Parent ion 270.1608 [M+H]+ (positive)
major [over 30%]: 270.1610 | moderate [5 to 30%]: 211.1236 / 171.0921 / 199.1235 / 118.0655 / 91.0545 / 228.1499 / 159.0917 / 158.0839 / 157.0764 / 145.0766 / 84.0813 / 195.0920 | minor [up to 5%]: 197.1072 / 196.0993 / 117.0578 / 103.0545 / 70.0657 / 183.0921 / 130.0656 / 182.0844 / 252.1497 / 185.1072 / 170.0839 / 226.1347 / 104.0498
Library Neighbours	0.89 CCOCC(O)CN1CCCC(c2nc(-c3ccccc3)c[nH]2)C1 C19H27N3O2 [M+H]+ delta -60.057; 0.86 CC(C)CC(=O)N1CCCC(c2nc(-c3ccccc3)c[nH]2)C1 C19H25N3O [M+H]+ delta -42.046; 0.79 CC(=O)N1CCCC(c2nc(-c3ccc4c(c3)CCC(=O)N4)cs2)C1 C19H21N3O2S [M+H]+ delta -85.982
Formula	C16H19N3O
Diagnostic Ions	84.0813 = tetrahydropyridinium (piperidine type)
Name	1-[3-(4-phenyl-1H-imidazol-2-yl)piperidin-1-yl]ethan-1-one
Smiles	CC(=O)N1CCCC(c2nc(-c3ccccc3)c[nH]2)C1
Instrument	Bruker timsTOF Pro 2
Collision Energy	20/40/60 eV combined
Ccs	163.5
